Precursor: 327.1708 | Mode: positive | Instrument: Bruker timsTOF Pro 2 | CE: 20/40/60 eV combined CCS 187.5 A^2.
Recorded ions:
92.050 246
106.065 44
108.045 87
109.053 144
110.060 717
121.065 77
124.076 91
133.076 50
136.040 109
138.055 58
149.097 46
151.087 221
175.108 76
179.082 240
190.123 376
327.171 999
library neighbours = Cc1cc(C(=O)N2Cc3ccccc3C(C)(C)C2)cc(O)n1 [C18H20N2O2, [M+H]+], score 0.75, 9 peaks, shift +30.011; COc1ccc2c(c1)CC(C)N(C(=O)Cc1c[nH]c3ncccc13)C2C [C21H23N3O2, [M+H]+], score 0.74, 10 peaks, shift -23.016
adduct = [M+H]+
formula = C19H22N2O3
fragments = 190.123 C12H16NO+; 110.060 C6H8NO+; 92.050 C6H6N+
smiles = COc1ccc2c(c1)CC(C)N(C(=O)c1cc(C)nc(O)c1)C2C
